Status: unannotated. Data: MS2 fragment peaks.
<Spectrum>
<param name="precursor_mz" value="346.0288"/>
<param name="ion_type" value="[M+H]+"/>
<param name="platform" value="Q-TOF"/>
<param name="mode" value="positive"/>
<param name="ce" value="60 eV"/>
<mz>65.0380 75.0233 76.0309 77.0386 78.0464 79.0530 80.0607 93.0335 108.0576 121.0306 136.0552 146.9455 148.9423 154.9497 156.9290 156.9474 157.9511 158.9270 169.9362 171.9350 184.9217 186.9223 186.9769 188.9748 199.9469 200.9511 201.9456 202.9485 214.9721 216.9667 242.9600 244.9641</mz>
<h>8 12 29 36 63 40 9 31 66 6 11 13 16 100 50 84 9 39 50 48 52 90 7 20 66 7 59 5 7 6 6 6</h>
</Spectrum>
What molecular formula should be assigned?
C13H16BrNO5
Compound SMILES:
CC(CNC(=O)c1cc(OC)c(Br)c(OC)c1)C(=O)O
Compound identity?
3-[(4-bromo-3,5-dimethoxyphenyl)formamido]-2-methylpropanoic acid
